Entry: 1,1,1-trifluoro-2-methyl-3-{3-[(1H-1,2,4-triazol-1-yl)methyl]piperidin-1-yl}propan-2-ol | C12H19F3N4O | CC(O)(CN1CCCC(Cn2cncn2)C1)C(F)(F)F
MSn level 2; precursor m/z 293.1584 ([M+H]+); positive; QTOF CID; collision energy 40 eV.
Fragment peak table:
pic 81.0706 / 2; pic 138.0532 / 4; pic 156.0634 / 6; pic 170.0792 / 100; pic 182.0790 / 4; pic 196.0948 / 3; pic 222.1106 / 2; pic 224.1262 / 17
CCS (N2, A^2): 163.3
